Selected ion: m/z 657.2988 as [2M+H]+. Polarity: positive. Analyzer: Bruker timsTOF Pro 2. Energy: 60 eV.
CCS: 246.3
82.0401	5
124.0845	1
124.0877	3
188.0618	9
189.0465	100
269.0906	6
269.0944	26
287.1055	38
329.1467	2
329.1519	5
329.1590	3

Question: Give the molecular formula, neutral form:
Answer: C16H17FN6O
Question: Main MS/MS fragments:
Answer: 329.1519 C16H18FN6O+, 287.1055 C13H12FN6O+, 269.0944 C13H10FN6+, 188.0618 C10H7FN3+, 82.0401 C3H4N3+
Question: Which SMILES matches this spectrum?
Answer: c1c(F)cccc1-n1ccc(C(=O)NCc2nncn2C(C)C)n1
Question: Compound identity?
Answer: 1-(3-fluorophenyl)-N-{[4-(propan-2-yl)-4H-1,2,4-triazol-3-yl]methyl}-1H-pyrazole-3-carboxamide
